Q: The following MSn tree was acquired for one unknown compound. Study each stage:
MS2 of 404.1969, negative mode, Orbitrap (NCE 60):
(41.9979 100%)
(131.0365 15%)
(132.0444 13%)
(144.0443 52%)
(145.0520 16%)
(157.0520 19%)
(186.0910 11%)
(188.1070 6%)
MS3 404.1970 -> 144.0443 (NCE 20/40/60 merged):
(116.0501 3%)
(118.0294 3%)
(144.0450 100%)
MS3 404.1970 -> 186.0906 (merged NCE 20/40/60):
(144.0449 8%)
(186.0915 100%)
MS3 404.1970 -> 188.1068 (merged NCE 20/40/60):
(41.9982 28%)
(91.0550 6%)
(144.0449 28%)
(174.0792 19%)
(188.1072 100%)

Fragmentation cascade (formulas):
C24H26N3O3- -(C12H12N2O2)-> C12H14NO-
Q: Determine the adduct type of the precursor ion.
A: [M-H]-
Q: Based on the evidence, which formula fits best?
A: C24H27N3O3
Q: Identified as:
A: EiM08-27874
Q: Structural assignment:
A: COc1ccc2[nH]cc(CCNC(=O)C(C(C)C)N3Cc4ccccc4C3=O)c2c1
